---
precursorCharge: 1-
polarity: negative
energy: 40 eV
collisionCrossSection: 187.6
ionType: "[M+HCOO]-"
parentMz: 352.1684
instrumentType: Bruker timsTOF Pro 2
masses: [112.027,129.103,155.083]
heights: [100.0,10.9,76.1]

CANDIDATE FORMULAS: C18H26ClNO (-0.3 ppm), C16H22FN3O2 (+1.9 ppm), C16H25N3OS (-5.3 ppm), C11H22F5N3O (+6.2 ppm); 16 CHNOPSFCl formulas within 10 ppm
FORMULA: C16H22FN3O2
PRECURSOR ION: C17H23FN3O4-
FRAGMENTS: 155.083 C7H11N2O2-, 129.103 C6H13N2O-, 112.027 C4H4N2O2-
GROUPS: amide; urea; benzene ring; aryl fluoride
SMILES: CNC(=O)C(NC(=O)NC1CC1c1ccc(F)cc1)C(C)C
